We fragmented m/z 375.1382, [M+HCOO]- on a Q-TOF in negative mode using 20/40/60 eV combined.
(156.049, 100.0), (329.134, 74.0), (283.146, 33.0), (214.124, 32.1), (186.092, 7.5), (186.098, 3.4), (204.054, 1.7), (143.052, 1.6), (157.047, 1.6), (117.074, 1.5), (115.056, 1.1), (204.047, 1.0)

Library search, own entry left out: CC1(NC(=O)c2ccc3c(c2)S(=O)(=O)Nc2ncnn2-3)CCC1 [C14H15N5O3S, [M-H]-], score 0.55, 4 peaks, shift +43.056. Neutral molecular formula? C18H22N2O2S. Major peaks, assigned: 329.134 C18H21N2O2S-, 283.146 C17H19N2O2-, 186.092 C12H12NO-, 156.049 C7H10NOS-. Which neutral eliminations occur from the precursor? CH2O2 (formic acid from the adduct) to 329.134. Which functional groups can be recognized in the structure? amide; thioether; benzene ring. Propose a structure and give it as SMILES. O=C(NCC1CC1)C1CSCN1C(=O)C1CC1c1ccccc1.
